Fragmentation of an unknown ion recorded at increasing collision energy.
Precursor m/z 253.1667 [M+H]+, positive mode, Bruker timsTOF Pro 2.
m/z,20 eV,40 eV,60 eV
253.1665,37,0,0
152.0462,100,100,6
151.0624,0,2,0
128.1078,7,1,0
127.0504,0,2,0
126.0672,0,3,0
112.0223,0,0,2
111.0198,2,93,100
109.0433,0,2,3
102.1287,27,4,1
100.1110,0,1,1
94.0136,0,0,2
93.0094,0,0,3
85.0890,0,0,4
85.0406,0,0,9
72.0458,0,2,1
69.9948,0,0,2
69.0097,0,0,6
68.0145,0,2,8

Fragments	152.0462 C6H6N3O2+; 102.1287 C6H16N+
Formula	C12H20N4O2
Smiles	CCN(CC(C)C)C(=O)Nc1cc(OC)ncn1
